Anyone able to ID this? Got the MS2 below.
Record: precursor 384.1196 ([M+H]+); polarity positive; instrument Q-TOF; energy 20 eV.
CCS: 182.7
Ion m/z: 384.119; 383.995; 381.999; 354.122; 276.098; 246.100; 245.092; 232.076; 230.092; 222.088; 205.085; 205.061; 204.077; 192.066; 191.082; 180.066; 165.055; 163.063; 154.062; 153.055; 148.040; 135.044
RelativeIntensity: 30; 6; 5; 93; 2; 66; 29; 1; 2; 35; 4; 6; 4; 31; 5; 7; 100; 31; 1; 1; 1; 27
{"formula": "C19H17N3O6", "smiles": "COc1ccc(-c2nonc2NC(=O)C2COc3ccccc3O2)cc1OC"}
